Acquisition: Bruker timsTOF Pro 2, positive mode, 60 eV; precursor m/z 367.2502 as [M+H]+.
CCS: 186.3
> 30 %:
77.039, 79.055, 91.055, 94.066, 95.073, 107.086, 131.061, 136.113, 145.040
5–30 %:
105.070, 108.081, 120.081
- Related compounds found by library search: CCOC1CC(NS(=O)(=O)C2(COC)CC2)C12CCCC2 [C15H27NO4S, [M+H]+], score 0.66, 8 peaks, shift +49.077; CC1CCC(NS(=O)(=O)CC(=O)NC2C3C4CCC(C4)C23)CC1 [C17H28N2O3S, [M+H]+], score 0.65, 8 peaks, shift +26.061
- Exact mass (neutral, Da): 366.2420
- Formula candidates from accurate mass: C21H35ClN2O (-2.4 ppm), C22H30N4O (+2.6 ppm), C17H36FN2O3P (-5.0 ppm); 27 CHNOPSFCl formulas within 10 ppm
- Molecular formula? C22H30N4O
- Identify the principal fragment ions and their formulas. 136.113 C9H14N+; 94.066 C6H8N+; 77.039 C6H5+
- The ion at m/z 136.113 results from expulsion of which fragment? C13H17N3O
- Which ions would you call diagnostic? 77.039 = phenyl
- Identified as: N-methyl-N-({6-[2-(3-phenyl-1,2,4-oxadiazol-5-yl)ethyl]-6-azaspiro[2.5]octan-1-yl}methyl)cyclopropanamine
- Candidate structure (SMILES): CN(CC1CC12CCN(CCc1nc(-c3ccccc3)no1)CC2)C1CC1
